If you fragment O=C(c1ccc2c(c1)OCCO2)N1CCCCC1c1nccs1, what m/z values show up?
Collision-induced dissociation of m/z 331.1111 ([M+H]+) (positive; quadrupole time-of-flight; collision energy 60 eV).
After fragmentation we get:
Product m/z: 77.039, 79.018, 79.054, 107.013, 135.045, 163.039
Intensity: 10, 5, 12, 100, 68, 71
annotation: C6H5+, C5H3O+, C6H7+, C6H3O2+, C8H7O2+, C9H7O3+
Ion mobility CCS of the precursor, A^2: 175.3
